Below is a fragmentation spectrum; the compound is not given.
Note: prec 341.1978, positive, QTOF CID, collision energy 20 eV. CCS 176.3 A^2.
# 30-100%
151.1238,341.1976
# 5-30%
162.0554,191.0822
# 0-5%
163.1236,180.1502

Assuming [M+H]+, subtracting the adduct gives 341.1978 - 1.0073 = 340.1905 Da for the neutral.
Neutral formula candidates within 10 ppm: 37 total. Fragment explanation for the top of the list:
C12H24N10S -0.3 ppm, 100%
C19H24N4O2 +1.8 ppm, 100%
C14H25ClN8 +4.3 ppm, 100%
Fragment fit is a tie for C19H24N4O2 and C12H24N10S. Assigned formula C19H24N4O2 (+1.8 ppm, RDBE 10).
Fragment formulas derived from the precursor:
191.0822 C10H11N2O2+, loss of C9H14N2
163.1236 C10H15N2+, loss of C9H10N2O2
162.0554 C9H8NO2+, loss of C10H17N3
151.1238 C9H15N2+, loss of C10H10N2O2
Give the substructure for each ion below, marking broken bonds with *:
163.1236 *CCc1c(C*)nc(C(C)C)n1C
162.0554 *Cc1nc(-c2ccco2)oc1C
Structure: Cc1oc(-c2ccco2)nc1CN1CCc2c(nc(C(C)C)n2C)C1 (C19H24N4O2).
